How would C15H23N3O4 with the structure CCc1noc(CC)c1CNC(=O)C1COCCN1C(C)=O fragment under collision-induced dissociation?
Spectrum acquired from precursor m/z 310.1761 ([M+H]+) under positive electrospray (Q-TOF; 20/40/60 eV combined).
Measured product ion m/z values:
{"ions": [[86.061, 90, "C4H8NO+"], [110.061, 19, "C6H8NO+"], [126.092, 3, "C7H12NO+"], [128.071, 100, "C6H10NO2+"], [138.092, 9, "C8H12NO+"], [156.066, 77, "C7H10NO3+"]]}
Collision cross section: 242.3
